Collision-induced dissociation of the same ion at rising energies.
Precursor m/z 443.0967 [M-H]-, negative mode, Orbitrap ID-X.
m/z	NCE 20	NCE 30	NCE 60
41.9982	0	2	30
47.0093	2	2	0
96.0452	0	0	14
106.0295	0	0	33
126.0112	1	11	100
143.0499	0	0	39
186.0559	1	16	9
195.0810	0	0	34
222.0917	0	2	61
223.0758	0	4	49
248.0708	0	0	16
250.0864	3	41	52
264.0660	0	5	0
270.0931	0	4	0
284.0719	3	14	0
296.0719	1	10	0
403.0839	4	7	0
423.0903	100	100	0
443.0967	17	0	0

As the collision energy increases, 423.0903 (C23H17ClFN2O3-) gives way to 126.0112 (C6H5ClN-) as the dominant ion.
Dominant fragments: 423.0903 C23H17ClFN2O3-; 250.0864 C16H12NO2-; 248.0708 C16H10NO2-; 223.0758 C15H11O2-; 222.0917 C15H12NO-; 186.0559 C11H8NO2-; 143.0499 C10H7O-; 126.0112 C6H5ClN-
Which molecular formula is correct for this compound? C23H19ClF2N2O3
To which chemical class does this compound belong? Benzenoids > Benzene and substituted derivatives > Benzoyl derivatives
Identify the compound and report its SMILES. O=C(Nc1ccc(Cl)cc1)C1CN(C(=O)c2cccc(-c3ccco3)c2)CC(F)(F)C1
